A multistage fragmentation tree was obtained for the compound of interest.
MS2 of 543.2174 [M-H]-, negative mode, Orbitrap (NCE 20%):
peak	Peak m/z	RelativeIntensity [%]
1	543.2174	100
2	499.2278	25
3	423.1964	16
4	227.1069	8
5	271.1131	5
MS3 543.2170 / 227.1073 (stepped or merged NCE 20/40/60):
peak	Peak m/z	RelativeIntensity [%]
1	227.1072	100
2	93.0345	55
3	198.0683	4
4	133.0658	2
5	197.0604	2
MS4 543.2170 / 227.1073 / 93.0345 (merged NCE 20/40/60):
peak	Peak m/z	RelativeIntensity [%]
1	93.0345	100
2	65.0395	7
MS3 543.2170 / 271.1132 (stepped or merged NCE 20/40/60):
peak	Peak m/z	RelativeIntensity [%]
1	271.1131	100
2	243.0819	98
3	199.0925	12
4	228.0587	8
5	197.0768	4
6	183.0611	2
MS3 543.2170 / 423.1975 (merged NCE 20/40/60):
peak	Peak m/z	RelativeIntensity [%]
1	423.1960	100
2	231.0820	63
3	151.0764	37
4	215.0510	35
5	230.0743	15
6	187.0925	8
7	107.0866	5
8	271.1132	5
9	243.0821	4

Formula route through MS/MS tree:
C33H32FO6-, minus C18H17FO4 gives C15H15O2-, minus C9H10O gives C6H5O-
C33H32FO6-, minus C7H4O2 gives C26H28FO4-
Question: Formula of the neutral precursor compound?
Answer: C33H33FO6
Question: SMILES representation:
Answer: CCCc1c(OCCCOc2cc(O)c(-c3ccc(F)cc3)cc2CC)cccc1Oc1ccccc1C(=O)O
Question: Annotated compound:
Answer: Etalocib
